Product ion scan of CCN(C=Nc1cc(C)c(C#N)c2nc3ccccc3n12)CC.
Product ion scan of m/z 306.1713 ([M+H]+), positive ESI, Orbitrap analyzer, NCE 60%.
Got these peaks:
135.091 / 12, 182.071 / 16, 185.071 / 20, 208.087 / 17, 223.098 / 100, 235.098 / 14, 262.109 / 17, 306.172 / 36
